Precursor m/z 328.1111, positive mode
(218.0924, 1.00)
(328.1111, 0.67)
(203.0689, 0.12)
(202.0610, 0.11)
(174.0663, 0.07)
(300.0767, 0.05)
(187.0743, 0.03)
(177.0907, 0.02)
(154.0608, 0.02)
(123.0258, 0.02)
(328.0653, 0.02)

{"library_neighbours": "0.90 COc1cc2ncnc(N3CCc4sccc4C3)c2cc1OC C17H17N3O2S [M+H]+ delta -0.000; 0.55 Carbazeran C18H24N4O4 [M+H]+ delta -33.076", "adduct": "[M+H]+", "candidate_formulas": "C17H17N3O2S (-1.0 ppm), C11H16F3N3O5 (-1.2 ppm), C19H18ClNO2 (+3.7 ppm); 30 CHNOPSFCl formulas within 5 ppm", "formula": "C17H17N3O2S", "fragments": "203.0689 C10H9N3O2+", "smiles": "CC1=C(C(=O)Nc2ccccc2)C(c2ccc(C)o2)NC(=S)N1", "instrument": "Orbitrap ID-X", "collision_energy": "merged NCE 20/45/60"}
